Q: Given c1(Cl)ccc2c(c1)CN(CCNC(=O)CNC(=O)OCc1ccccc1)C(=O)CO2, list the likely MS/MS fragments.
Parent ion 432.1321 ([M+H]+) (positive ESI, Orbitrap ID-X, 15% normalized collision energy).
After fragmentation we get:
strong (>30%): 91.054 [C7H7+] 241.074 [C11H14ClN2O2+] 388.142 [C20H23ClN3O3+]
medium (5-30%): 120.081 [C8H10N+] 223.063 [C11H12ClN2O+] 224.047 [C11H11ClNO2+] 331.120 432.132 [C21H23ClN3O5+]
weak (<5%): 313.110 324.074 [C14H15ClN3O4+]
